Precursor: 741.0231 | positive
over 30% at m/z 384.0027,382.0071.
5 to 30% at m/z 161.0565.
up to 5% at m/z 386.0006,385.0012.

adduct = [2M+Na]+
neutral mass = 359.0165
formula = C13H14ClN3O3S2
instrument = Bruker timsTOF Pro 2
collision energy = 20/40/60 eV combined
ccs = 263.2
